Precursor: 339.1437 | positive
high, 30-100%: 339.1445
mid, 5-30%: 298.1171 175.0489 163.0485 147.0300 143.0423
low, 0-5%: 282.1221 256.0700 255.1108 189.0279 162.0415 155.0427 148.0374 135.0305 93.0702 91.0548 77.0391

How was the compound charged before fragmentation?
[M+H]+
Determine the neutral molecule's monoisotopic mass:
338.1354
Formula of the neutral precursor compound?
C16H17F3N4O
Write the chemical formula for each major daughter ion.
255.1108 C13H14F3N2+; 175.0489 C7H6F3N2+; 163.0485 C6H6F3N2+; 162.0415 C6H5F3N2+; 148.0374 C6H5F3N+
Translate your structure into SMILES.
Cc1nnc(C23CCCC2CN(c2ccncc2C(F)(F)F)C3)o1
Instrument:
Bruker timsTOF Pro 2
Energy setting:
stepped 20/40/60 eV
Collision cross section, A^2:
175.2
